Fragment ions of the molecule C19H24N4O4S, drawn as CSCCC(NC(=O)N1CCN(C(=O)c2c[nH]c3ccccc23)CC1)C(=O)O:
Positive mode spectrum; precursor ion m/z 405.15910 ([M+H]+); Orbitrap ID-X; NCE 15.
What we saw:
262.12119:3 244.11085:100 216.11607:27 168.11275:14 144.04395:24 87.09126:12
